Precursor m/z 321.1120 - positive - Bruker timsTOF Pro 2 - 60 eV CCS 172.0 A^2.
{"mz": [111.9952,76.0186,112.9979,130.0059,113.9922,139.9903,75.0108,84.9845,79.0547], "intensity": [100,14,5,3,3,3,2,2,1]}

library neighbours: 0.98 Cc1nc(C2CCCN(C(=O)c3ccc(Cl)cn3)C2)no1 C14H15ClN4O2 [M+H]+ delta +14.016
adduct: [M+H]+
neutral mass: 320.1040
candidate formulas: C12H20N2O6S (+1.6 ppm), C15H17ClN4O2 (+2.2 ppm), C10H19F3N2O4S (+9.2 ppm); 70 CHNOPSFCl formulas within 10 ppm
formula: C15H17ClN4O2
fragments: 111.9952 C5H3ClN+; 76.0186 C5H2N+
rdbe: 9
name: 5-chloro-2-{3-[(5-methyl-1,2,4-oxadiazol-3-yl)methyl]piperidine-1-carbonyl}pyridine
smiles: Cc1nc(CC2CCCN(C(=O)c3ccc(Cl)cn3)C2)no1
